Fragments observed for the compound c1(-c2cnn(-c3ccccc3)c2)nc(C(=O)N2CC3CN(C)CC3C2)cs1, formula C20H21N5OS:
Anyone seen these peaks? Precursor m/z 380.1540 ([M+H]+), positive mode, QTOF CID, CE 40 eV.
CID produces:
380.155 (45), 337.112 (2), 272.049 (5), 256.054 (32), 254.039 (100), 240.060 (11), 226.044 (9), 182.072 (15), 125.108 (7), 96.082 (3), 82.066 (3)
CCS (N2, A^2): 202.8
